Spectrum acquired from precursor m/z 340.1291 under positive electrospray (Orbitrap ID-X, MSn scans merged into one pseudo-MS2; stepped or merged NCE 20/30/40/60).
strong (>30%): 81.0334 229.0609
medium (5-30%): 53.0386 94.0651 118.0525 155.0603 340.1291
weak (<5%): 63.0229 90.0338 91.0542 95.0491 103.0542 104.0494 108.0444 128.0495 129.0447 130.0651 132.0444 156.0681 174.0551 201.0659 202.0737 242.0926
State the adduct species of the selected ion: [M+H]+. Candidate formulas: C18H17N3O4 (-0.2 ppm), C11H14F5N7 (-3.7 ppm), C19H13N7 (-4.2 ppm), C18H20ClF2NO (+4.9 ppm); 32 CHNOPSFCl formulas within 5 ppm. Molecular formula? C18H17N3O4. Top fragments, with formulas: 229.0609 C12H9N2O3+; 81.0334 C5H5O+; 53.0386 C4H5+. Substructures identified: carboxylic acid, amide, benzene ring, furan, pyrazole. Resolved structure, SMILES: Cc1c(C(=O)O)cnn1-c1ccc(C(=O)N(C)Cc2ccoc2)cc1.
